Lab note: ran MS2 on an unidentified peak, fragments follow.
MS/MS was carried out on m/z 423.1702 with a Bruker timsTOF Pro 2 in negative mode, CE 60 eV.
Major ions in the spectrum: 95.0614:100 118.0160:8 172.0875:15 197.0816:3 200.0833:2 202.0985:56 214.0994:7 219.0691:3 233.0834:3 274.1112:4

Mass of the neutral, [M-H]- basis: 423.1702 + 1.0073 = 424.1775 Da
Formula: C22H25ClN6O, -0.9 ppm, RDBE 13 (one of 160 candidates at 10 ppm).
Fragment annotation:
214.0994 C12H12N3O-, loss of C10H12ClN3
202.0985 C11H12N3O-, loss of C11H12ClN3
172.0875 C10H10N3-, loss of C12H14ClN3O
95.0614 C5H7N2-, loss of C17H17ClN4O
Bond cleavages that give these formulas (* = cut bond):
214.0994 *CNc1ncc(C(=O)N2CCCCC2)cc1*
202.0985 *Nc1ncc(C(=O)N2CCCCC2)cc1*
172.0875 *c1ccc(-n2nc(C)cc2C)nc1
95.0614 *n1nc(C)cc1C
Thus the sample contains 3-chloro-N-{[6-(3,5-dimethyl-1H-pyrazol-1-yl)pyridin-3-yl]methyl}-5-(piperidine-1-carbonyl)pyridin-2-amine (C22H25ClN6O), drawn as O=C(c1cnc(NCc2ccc(-n3nc(C)cc3C)nc2)c(Cl)c1)N1CCCCC1.
